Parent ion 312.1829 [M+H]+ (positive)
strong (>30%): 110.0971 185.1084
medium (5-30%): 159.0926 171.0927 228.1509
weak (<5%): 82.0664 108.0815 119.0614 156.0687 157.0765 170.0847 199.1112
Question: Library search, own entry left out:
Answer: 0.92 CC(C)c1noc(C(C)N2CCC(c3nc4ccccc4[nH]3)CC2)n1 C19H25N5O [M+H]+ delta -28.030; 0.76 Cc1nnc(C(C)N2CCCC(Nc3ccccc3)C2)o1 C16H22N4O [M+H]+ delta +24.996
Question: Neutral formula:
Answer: C17H21N5O
Question: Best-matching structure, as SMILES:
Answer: Cc1noc(C(C)N2CCC(c3nc4ccccc4[nH]3)CC2)n1
Question: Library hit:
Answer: 2-{1-[1-(3-methyl-1,2,4-oxadiazol-5-yl)ethyl]piperidin-4-yl}-1H-1,3-benzodiazole
Question: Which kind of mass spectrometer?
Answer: Bruker timsTOF Pro 2
Question: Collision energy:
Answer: 40 eV
Question: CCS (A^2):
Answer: 170.5
